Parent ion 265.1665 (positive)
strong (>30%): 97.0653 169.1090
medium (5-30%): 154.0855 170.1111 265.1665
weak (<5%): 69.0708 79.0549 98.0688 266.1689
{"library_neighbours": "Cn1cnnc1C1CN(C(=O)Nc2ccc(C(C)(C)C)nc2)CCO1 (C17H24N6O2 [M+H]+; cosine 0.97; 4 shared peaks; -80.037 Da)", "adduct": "[M+H]+", "formula": "C13H20N4O2", "smiles": "COc1ncnc(N(C)C)c1NC(=O)C1CC1(C)C", "instrument": "Bruker timsTOF Pro 2", "collision_energy": "20 eV", "ccs": "162.3"}
